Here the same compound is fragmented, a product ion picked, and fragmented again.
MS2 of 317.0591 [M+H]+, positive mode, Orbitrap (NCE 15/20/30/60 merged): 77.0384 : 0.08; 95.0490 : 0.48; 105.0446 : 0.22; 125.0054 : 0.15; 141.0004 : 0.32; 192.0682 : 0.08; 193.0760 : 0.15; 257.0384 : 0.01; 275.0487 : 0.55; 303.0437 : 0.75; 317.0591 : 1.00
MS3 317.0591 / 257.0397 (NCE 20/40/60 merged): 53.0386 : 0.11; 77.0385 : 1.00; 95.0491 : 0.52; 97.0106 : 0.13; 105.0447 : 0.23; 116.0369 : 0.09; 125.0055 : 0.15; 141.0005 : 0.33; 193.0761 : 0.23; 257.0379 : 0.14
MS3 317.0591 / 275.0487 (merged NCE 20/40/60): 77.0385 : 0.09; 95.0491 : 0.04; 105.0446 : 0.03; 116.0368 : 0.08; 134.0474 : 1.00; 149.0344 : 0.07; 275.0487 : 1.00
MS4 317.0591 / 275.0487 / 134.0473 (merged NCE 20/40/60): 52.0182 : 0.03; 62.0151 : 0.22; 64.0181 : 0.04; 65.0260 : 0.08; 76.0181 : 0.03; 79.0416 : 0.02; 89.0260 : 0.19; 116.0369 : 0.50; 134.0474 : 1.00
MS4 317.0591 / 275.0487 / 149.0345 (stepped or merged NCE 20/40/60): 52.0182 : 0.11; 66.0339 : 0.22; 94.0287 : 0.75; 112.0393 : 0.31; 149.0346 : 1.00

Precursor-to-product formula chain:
C15H13N2O4S+, minus C2H4O2 gives C13H9N2O2S+
C15H13N2O4S+, minus C2H2O gives C13H11N2O3S+, minus C6H5O2S gives C7H6N2O+
1. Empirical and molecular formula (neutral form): C15H12N2O4S
2. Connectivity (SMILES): c1ccccc1S(=O)(=O)n1ccc2nc(C(=O)OC)ccc21
